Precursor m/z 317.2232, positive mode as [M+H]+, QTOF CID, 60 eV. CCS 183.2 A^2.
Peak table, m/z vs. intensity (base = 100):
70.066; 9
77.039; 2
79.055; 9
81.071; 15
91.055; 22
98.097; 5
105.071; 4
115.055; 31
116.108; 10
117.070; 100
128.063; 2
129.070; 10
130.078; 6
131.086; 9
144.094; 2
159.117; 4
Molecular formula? C19H28N2O2. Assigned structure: CC1(C)CCC(NC(=O)N2CCCC2CCO)c2ccccc21.
